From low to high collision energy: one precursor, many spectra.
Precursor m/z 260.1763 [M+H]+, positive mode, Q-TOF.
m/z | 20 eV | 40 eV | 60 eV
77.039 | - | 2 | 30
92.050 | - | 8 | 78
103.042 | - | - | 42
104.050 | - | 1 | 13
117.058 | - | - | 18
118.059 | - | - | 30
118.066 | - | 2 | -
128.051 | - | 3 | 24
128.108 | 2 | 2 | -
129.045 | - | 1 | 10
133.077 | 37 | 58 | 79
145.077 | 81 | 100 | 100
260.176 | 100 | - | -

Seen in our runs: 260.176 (C15H22N3O+) tops the low-energy scan, 145.077 (C9H9N2+) tops the high-energy scan.
- Determine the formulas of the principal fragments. 145.077 C9H9N2+, 133.077 C8H9N2+, 129.045 C8H5N2+, 128.051 C9H6N+, 77.039 C6H5+
- Best-fit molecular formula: C15H21N3O
- Annotated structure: Cn1c(CNCC2CCCOC2)nc2ccccc21
- Name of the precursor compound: [(1-methyl-1H-1,3-benzodiazol-2-yl)methyl][(oxan-3-yl)methyl]amine
